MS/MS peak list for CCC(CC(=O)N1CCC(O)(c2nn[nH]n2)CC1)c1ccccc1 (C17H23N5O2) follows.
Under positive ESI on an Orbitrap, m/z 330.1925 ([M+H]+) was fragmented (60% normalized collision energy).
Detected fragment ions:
30-100%: 91.0538 [C7H7+] | 5-30%: 100.0753 [C5H10NO+]; 119.0851 [C9H11+] | 0-5%: 42.0337 [C2H4N+]; 43.0289; 71.0487 [C4H7O+]; 124.0864; 152.0926 [C6H10N5+]
